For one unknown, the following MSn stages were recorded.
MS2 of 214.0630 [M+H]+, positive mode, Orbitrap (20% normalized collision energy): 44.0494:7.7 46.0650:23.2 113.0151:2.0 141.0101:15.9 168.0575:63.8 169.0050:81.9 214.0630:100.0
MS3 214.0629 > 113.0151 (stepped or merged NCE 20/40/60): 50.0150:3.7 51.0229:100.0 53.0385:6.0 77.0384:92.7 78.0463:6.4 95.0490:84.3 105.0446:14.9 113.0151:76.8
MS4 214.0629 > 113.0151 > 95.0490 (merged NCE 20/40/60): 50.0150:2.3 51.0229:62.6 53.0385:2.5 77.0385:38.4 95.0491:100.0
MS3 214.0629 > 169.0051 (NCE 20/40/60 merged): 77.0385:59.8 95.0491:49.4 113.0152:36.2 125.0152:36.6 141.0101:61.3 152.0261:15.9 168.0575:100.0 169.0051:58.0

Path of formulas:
C10H13ClNO2+ -(C4H7NO2)-> C6H6Cl+
C10H13ClNO2+ -(C2H7N)-> C8H6ClO2+
FORMULA	C10H12ClNO2
SMILES	CN(C)C(C(=O)O)c1ccccc1Cl
